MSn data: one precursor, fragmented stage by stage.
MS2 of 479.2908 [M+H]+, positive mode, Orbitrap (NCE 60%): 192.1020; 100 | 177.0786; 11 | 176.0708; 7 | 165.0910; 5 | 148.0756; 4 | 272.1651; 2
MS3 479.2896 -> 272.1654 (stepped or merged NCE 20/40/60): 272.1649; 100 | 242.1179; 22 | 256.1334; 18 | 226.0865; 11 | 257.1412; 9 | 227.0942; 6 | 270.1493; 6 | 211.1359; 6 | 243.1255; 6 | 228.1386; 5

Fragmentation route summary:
C29H39N2O4+ -(C12H17NO2)-> C17H22NO2+
{"formula": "C29H38N2O4", "class": "Tetrahydroisoquinolines", "smiles": "CCC1=C(CC2NCCc3cc(OC)c(OC)cc32)CC2c3cc(OC)c(OC)cc3CCN2C1", "name": "Dehydroemetine"}
